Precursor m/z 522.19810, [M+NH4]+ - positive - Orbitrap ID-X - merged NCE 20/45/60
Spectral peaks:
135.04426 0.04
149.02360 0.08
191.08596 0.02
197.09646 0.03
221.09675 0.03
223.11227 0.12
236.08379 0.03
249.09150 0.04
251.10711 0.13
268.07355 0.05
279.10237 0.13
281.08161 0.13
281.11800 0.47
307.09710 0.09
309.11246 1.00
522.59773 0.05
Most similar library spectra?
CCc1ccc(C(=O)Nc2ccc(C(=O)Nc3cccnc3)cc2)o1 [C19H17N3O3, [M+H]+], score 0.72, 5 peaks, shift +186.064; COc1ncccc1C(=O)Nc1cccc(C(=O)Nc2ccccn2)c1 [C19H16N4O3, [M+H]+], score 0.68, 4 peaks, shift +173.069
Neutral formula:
C25H28O11
Annotate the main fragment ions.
309.11246 C19H17O4+, 281.11800 C18H17O3+, 281.08161 C17H13O4+, 279.10237 C18H15O3+, 251.10711 C17H15O2+
State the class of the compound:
Phenylpropanoids and polyketides > 2-arylbenzofuran flavonoids
Biosynthetic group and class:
Shikimates and Phenylpropanoids; Lignans
Which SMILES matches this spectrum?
COc1cc(C(O)CCOC2OC(CO)C(O)C(O)C2O)cc2cc(-c3ccc4c(c3)OCO4)oc12
What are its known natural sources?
Styrax obassis
